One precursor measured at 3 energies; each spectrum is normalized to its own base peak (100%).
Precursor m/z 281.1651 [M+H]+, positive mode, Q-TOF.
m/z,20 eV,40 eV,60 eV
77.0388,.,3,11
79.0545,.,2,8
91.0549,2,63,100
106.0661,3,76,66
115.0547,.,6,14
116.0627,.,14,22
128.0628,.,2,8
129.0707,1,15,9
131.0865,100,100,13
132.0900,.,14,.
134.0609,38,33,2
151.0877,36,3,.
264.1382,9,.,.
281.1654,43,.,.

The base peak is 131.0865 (C10H11+) when the collision energy is low and 91.0549 (C7H7+) when it is high.
{"fragments": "151.0877 C8H11N2O+, 134.0609 C8H8NO+, 131.0865 C10H11+, 129.0707 C10H9+, 116.0627 C9H8+, 115.0547 C9H7+, 106.0661 C7H8N+, 91.0549 C7H7+", "formula": "C18H20N2O", "smiles": "NC(=O)c1ccc(CNC2CCc3ccccc3C2)cc1"}
